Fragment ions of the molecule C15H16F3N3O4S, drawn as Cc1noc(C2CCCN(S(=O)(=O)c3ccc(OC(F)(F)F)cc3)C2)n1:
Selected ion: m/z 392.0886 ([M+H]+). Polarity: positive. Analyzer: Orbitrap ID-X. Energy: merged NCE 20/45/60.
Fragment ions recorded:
42.0337 (70), 56.0492 (70), 59.0601 (467), 67.0539 (116), 68.0491 (395), 80.0491 (227), 81.0569 (110), 82.0647 (357), 83.0236 (133), 83.0725 (292), 111.0549 (152), 113.0393 (453), 123.0348 (457), 151.0861 (120), 166.0970 (180), 177.0155 (69), 179.0311 (294), 189.0267 (895), 224.9826 (646), 392.0883 (999)
